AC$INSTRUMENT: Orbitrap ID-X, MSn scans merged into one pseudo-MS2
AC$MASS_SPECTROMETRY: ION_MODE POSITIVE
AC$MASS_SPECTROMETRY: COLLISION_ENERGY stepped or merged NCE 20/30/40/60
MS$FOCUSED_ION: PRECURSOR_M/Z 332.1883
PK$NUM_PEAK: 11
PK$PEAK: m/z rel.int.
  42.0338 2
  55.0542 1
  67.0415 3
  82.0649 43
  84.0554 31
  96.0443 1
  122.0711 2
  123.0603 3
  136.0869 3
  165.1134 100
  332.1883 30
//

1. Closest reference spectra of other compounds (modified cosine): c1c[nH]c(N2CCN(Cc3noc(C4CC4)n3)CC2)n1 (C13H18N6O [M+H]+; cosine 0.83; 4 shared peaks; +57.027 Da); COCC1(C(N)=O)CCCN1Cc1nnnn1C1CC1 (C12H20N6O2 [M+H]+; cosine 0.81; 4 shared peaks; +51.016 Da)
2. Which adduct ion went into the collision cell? [M+H]+
3. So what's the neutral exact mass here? 331.1808
4. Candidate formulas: C9H24ClF2N9 (-0.3 ppm), C17H22FN5O (+0.6 ppm), C13H27F2NO6 (+1.1 ppm), C14H23F2N5O2 (-2.9 ppm), C20H21N5 (+4.0 ppm); 13 CHNOPSFCl formulas within 5 ppm
5. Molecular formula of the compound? C17H22FN5O
6. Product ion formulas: 165.1134 C8H13N4+; 136.0869 C7H10N3+; 123.0603 C8H8F+; 84.0554 C3H6N3+; 82.0649 C5H8N+
7. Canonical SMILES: Cc1nc(C2CCN(CC(=O)NCc3ccc(C)c(F)c3)C2)n[nH]1
